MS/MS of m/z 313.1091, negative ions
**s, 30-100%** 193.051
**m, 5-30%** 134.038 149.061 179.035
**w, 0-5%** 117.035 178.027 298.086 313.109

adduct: [M-H]-
formula: C18H18O5
fragments: 193.051 C10H9O4-, 179.035 C9H7O4-, 149.061 C9H9O2-, 134.038 C8H6O2-
class: Cinnamic acids and derivatives
smiles: COc1cc(C=CC(=O)OCCc2ccc(O)cc2)ccc1O
name: p-Hydroxyphenethyl trans-ferulate
reported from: Angelica sinensis, Angelica gigas, Angelica ursina, Angelica acutiloba
instrument: Orbitrap ID-X
collision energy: 30% (normalized)
